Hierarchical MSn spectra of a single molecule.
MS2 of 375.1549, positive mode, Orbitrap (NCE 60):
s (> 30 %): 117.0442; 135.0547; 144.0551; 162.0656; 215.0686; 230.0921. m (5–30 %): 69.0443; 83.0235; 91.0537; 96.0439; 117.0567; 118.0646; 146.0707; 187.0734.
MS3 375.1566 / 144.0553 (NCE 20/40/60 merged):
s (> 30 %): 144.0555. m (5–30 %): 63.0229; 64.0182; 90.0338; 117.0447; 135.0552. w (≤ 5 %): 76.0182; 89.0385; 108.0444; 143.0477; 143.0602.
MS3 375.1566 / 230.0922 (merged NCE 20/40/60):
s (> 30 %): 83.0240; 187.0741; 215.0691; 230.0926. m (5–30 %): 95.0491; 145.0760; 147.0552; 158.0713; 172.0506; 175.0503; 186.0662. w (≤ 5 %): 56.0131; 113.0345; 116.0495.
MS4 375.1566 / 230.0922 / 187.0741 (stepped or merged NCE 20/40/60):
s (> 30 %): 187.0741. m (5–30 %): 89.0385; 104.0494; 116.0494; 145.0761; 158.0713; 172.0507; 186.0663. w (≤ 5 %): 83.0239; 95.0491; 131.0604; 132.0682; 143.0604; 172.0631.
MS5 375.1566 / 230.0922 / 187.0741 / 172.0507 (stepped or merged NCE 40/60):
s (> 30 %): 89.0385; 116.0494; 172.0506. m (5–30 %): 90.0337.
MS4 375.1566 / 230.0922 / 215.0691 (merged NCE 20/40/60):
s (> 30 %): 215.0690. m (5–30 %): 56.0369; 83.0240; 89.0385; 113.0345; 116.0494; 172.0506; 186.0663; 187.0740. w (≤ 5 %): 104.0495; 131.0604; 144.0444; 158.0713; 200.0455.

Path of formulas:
C20H19N6O2+, minus C12H13N3O2 gives C8H6N3+
C20H19N6O2+, minus C8H7N3 gives C12H12N3O2+, minus C2H3O gives C10H9N3O+, minus CH3 gives C9H6N3O+
C20H19N6O2+, minus C8H7N3 gives C12H12N3O2+, minus CH3 gives C11H9N3O2+
ADDUCT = [M+H]+
FORMULA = C20H18N6O2
SMILES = COc1cccc(-c2cc(NC(=O)c3cccc(-n4cccn4)n3)n(C)n2)c1
